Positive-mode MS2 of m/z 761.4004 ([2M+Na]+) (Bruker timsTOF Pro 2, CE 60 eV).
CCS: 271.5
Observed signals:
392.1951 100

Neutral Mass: 369.2052
Formula: C21H27N3O3
